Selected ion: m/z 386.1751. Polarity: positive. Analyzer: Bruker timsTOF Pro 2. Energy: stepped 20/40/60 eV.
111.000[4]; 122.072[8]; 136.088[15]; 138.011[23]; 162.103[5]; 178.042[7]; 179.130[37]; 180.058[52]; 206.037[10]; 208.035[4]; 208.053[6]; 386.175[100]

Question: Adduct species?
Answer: [M+H]+
Question: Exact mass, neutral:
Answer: 385.1669
Question: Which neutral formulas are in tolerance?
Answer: C17H27N3O5S (+1.8 ppm), C20H24ClN5O (+2.3 ppm), C16H28N5O2PS (-6.0 ppm); 81 CHNOPSFCl formulas within 10 ppm
Question: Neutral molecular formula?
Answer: C20H24ClN5O
Question: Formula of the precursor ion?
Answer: C20H25ClN5O+
Question: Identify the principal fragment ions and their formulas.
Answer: 206.037 C11H9ClNO+; 180.058 C10H11ClN+; 179.130 C9H15N4+; 138.011 C7H5ClN+; 136.088 C7H10N3+
Question: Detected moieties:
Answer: amide; aniline nitrogen; benzene ring; pyrrolidine; aryl chloride
Question: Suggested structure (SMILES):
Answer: N1(c2ccccc2Cl)CCC(C(=O)N2CCCN(c3cccnn3)CC2)C1
